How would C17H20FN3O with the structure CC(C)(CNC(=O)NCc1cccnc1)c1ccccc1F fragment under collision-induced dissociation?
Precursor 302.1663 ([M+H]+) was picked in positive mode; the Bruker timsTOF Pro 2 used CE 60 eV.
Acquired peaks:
peaks = [(93.058,1000,"C6H7N+"),(135.056,694,"C7H7N2O+"),(107.061,249,"C6H7N2+"),(92.050,186,"C6H6N+"),(80.050,129,"C5H6N+"),(109.045,116,"C7H6F+"),(109.076,24,"C6H9N2+"),(79.042,24,"C5H5N+"),(65.039,22),(67.042,20)]
Collision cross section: 169.6
